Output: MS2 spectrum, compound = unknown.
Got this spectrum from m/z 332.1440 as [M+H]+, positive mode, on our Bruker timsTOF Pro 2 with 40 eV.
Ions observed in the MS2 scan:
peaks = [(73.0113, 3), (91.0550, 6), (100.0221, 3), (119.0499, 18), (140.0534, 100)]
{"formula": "C17H21N3O2S", "smiles": "Cc1cnc(C(C)(C)NC(=O)CNC(=O)c2ccccc2C)s1"}
